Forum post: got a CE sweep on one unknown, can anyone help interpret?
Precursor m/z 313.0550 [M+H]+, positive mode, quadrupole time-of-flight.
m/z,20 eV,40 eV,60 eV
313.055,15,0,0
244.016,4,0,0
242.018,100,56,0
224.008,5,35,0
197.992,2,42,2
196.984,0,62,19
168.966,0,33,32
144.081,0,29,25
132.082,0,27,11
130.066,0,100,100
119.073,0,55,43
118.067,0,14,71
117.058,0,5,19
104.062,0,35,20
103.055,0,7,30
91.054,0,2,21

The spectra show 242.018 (C10H13BrNO+) as the strongest signal at low energy, with 130.066 (C9H8N+) taking its place at high energy.
1. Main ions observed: 242.018 C10H13BrNO+; 224.008 C10H11BrN+; 197.992 C8H9BrN+; 196.984 C8H8BrN+; 168.966 C7H6Br+; 144.081 C10H10N+; 132.082 C9H10N+; 130.066 C9H8N+
2. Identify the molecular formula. C13H17BrN2O2
3. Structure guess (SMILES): CCNC(=O)N1CCOC(c2cccc(Br)c2)C1
